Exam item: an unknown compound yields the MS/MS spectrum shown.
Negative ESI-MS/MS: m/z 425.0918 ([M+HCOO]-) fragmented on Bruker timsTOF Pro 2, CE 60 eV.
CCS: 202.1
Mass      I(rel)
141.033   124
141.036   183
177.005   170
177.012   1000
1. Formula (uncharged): C21H17ClN2O3
2. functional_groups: amide, benzene ring, aryl chloride
3. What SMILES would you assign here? NC(=O)C1Cc2ccccc2N1C(=O)COc1ccc(Cl)c2ccccc12
